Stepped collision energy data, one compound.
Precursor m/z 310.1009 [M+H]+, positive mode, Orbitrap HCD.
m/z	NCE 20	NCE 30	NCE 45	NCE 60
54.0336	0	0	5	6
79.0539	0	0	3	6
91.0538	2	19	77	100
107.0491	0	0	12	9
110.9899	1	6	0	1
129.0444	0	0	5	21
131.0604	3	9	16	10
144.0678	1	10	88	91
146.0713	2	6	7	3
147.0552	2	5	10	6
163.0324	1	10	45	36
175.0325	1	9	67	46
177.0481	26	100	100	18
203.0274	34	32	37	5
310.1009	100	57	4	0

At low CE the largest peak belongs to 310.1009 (C17H16N3OS+); by high CE, 91.0538 (C7H7+) is largest.
FRAGMENTS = 203.0274 C10H7N2OS+, 177.0481 C9H9N2S+, 175.0325 C9H7N2S+, 163.0324 C8H7N2S+, 131.0604 C8H7N2+, 129.0444 C8H5N2+, 91.0538 C7H7+
FORMULA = C17H15N3OS
SMILES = c1cccc2ncnc(SCC(=O)NCc3ccccc3)c12
